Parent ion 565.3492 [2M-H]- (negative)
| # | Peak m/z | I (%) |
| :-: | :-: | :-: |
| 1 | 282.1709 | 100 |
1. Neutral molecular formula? C15H25NO4
2. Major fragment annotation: 282.1709 C15H24NO4-
3. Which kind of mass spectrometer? Bruker timsTOF Pro 2
4. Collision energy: 20 eV
5. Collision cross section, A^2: 233.3
